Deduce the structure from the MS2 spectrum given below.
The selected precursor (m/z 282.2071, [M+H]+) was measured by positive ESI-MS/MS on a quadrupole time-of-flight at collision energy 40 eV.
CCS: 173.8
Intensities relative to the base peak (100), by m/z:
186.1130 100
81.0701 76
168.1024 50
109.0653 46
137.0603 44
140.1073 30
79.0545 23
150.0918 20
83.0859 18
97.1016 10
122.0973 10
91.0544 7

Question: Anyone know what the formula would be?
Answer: C16H27NO3
Question: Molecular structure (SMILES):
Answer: CN(C(=O)C1CCC(C(=O)O)CC1)C1CCC(C)(C)C1
Question: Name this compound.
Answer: (1r,4r)-4-[(3,3-dimethylcyclopentyl)(methyl)carbamoyl]cyclohexane-1-carboxylic acid
